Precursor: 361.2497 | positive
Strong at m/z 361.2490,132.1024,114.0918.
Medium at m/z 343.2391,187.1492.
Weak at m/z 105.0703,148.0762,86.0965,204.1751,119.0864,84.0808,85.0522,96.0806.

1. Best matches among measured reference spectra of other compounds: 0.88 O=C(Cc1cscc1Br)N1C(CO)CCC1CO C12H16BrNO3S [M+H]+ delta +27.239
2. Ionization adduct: [M+H]+
3. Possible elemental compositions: C21H32N2O3 (+3.1 ppm), C21H32F4 (-4.4 ppm), C18H33F5O (-7.6 ppm), C19H31F3N2O (+9.9 ppm); 20 CHNOPSFCl formulas within 10 ppm
4. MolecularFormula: C21H32N2O3
5. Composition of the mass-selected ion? C21H33N2O3+
6. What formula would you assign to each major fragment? 343.2391 C21H31N2O2+; 187.1492 C14H19+; 132.1024 C6H14NO2+; 114.0918 C6H12NO+; 105.0703 C8H9+
7. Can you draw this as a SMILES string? CC(O)C1CN(C(=O)NCCc2ccc(C3CCCCC3)cc2)CCO1
8. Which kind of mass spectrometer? Bruker timsTOF Pro 2
9. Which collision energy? 20/40/60 eV combined
10. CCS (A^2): 186.4
